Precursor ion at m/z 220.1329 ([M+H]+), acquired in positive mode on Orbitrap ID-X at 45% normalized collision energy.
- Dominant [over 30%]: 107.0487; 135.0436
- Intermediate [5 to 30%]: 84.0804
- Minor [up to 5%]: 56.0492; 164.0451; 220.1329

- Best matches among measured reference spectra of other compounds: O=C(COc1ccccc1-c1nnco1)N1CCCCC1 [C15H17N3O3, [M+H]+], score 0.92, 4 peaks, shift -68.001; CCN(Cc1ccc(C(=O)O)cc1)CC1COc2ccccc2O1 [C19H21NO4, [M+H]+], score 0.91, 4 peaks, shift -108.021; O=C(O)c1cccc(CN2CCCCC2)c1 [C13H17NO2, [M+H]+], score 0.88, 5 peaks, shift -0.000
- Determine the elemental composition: C13H17NO2
- Which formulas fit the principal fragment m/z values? 135.0436 C8H7O2+; 107.0487 C7H7O+; 84.0804 C5H10N+
- Write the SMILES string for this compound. O=C(O)c1ccc(CN2CCCCC2)cc1
